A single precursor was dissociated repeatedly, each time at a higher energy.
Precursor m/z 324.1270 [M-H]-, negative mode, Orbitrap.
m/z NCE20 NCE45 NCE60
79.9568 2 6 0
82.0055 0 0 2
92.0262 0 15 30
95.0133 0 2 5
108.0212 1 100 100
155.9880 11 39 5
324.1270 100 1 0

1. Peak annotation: 155.9880 C6H4O3S-; 92.0262 C6H4O-
2. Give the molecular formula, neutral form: C16H23NO4S
3. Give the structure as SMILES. CC1CCC(N(C)C(=O)CS(=O)(=O)c2ccc(O)cc2)CC1
